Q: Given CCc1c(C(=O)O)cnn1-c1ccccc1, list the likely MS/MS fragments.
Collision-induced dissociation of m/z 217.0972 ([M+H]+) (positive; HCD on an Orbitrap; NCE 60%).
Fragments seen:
```
mz:77.0383 ab:387
mz:91.0539 ab:815
mz:95.0489 ab:999
mz:104.0492 ab:328
mz:105.0444 ab:208
mz:116.0492 ab:235
mz:117.0571 ab:536
mz:118.0649 ab:521
mz:130.0649 ab:310
mz:132.0805 ab:246
mz:145.0759 ab:297
mz:157.0759 ab:306
```
